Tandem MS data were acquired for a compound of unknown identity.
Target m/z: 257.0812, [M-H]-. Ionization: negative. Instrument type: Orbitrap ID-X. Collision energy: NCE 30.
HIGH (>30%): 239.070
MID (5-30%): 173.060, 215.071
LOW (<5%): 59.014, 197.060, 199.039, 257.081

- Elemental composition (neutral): C15H14O4
- What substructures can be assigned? ketone, phenol, alcohol, benzene ring
- Identity: Beijinchrome D
- Proposed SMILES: CC(=O)c1c(O)cc2cccc3c2c1CC(C)(O)O3
- Natural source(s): Nocardia beijingensis
